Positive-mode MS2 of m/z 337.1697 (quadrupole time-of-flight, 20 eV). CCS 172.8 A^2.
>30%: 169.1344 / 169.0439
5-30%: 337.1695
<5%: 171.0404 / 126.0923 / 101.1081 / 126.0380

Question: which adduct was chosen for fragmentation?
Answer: [M+H]+
Question: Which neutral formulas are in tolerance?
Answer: C16H24N4O2S (+1.3 ppm), C14H26FN2O4P (+3.0 ppm), C18H22F2N2O2 (-7.5 ppm), C10H24ClF3N6O (-8.3 ppm), C13H28N4O2S2 (-8.8 ppm); 42 CHNOPSFCl formulas within 10 ppm
Question: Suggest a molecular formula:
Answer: C16H24N4O2S
Question: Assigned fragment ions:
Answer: 169.1344 C9H17N2O+, 169.0439 C7H9N2OS+, 126.0923 C7H12NO+
Question: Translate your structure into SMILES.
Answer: Cc1cnc(CCNC(=O)N2CCCN(C(=O)C3CC3)CC2)s1
